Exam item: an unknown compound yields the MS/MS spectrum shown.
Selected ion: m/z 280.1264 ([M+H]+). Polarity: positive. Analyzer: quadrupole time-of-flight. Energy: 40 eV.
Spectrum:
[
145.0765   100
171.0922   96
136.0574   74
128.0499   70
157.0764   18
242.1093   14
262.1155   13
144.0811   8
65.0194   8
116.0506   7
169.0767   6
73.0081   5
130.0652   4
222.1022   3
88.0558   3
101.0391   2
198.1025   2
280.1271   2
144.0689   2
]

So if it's [M+H]+, the molecule itself is 280.1264 - 1.0073 = 279.1191 Da.
Against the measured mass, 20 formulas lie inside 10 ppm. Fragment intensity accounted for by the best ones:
C16H19ClFN +0.4 ppm, 95%
C14H15F2N3O +2.9 ppm, 96%
C17H14FN3 +7.0 ppm, 95%
C7H12F3N9 +8.4 ppm, 96%
Fragment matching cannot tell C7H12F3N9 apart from C14H15F2N3O; the correct formula is C14H15F2N3O (+2.9 ppm, RDBE 8).
Major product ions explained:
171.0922 C11H11N2+, loss of C3H5F2NO
157.0764 C10H9N2+, loss of C4H7F2NO
145.0765 C9H9N2+, loss of C5H7F2NO
136.0574 C5H8F2NO+, loss of C9H8N2
128.0499 C9H6N+, loss of C5H10F2N2O
These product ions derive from CC(F)(F)C(=O)NCCNc1ccc2ccccc2n1, molecular formula C14H15F2N3O.
